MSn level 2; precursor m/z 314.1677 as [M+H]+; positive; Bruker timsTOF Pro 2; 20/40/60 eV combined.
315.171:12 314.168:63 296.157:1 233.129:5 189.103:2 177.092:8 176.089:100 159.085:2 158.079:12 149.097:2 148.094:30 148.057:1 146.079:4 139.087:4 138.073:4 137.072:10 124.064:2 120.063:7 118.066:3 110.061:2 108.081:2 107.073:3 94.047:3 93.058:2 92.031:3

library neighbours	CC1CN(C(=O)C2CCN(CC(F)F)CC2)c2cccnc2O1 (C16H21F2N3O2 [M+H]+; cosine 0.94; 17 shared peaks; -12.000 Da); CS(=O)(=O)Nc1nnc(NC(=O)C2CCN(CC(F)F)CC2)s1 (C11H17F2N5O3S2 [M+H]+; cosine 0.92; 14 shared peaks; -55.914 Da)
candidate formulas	C15H21F2N3O2 (+0.8 ppm), C9H23N5O7 (+2.2 ppm), C12H28ClN3O2S (+4.3 ppm), C11H28N3O3PS (+4.9 ppm), C15H24FN3OS (-6.3 ppm); 27 CHNOPSFCl formulas within 10 ppm
formula	C15H21F2N3O2
name	1-(2,2-difluoroethyl)-N-(6-methoxy-2-methylpyridin-3-yl)piperidine-4-carboxamide
smiles	COc1ccc(NC(=O)C2CCN(CC(F)F)CC2)c(C)n1
